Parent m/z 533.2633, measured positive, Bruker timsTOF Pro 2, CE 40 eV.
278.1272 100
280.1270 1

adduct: [2M+Na]+
formula: C15H17N3O
fragments: 278.1272 C15H17N3NaO+
